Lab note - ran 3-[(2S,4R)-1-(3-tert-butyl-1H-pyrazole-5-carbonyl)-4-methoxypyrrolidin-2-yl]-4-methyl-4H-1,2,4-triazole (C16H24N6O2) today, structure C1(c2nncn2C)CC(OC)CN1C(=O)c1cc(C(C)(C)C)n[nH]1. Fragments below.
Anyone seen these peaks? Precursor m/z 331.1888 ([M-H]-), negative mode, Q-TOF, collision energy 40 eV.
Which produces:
ProductMz	Intensity	Annotation
299.1616	100	C15H19N6O-
123.0925	52	C7H11N2-
216.1147	33	C12H14N3O-
271.1307	28	C13H15N6O-
166.0985	21	C8H12N3O-
191.1170	16
175.0618	9	C8H7N4O-
331.1869	6	C16H23N6O2-
147.0665	5	C7H7N4-
281.1542	5	C15H17N6-
282.1510	4
190.0971	4
